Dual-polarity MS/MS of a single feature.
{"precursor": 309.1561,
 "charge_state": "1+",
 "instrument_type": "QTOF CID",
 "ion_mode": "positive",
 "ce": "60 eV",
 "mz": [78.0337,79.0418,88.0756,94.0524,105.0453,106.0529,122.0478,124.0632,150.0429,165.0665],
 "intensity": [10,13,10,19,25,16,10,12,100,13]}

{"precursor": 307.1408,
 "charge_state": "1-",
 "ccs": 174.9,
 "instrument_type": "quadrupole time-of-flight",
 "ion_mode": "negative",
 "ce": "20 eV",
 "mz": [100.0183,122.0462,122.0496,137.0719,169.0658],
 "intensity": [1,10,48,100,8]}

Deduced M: 308.1488 from 309.1561 as [M+H]+; 308.1481 from 307.1408 as [M-H]-.
Give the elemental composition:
C14H20N4O4
Interpreted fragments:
from the [M-H]- precursor, 137.0719 C7H9N2O-; 122.0496 C6H6N2O-
Structure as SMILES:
COc1ncc(C)cc1NC(=O)NCC(=O)N1CCOCC1
